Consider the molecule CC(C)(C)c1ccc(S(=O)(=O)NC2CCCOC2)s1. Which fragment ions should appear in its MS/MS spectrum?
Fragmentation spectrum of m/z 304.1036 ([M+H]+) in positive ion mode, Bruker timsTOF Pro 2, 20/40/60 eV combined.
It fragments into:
strong (>30%): 203.0198 [C8H11O2S2+] 127.0580 [C7H11S+] 85.0654 [C5H9O+] 84.0814 [C5H10N+] 91.0548
medium (5-30%): 105.0706 77.0393 304.1039 [C13H22NO3S2+]
